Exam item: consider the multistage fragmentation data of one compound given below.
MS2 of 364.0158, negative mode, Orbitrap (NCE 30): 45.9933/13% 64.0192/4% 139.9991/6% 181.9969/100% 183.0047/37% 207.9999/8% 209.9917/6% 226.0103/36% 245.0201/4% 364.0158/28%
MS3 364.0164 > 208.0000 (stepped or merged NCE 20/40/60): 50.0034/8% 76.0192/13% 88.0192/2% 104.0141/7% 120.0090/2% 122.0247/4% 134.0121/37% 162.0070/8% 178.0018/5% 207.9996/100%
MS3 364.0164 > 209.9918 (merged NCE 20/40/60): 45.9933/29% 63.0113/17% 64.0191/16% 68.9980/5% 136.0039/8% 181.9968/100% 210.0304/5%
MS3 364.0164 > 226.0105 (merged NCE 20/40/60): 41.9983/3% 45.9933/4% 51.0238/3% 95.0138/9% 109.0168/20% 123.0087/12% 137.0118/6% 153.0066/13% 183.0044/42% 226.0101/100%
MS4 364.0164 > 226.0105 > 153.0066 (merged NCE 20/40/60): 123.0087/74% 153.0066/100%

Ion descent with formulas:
C12H6N5O9- -(C5H4N2O4)-> C7H2N3O5-
C12H6N5O9- -(C5H4N3O3)-> C7H2N2O6-
C12H6N5O9- -(C5H2N2O3)-> C7H4N3O6- -(CHN2O2)-> C6H3NO4-
- How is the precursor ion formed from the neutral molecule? [M-H]-
- Predicted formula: C12H7N5O9
- Give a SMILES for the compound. c1cc([N+](=O)[O-])oc1C=NNC(=O)c1cc([N+](=O)[O-])cc([N+](=O)[O-])c1O
- Library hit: Nifursol
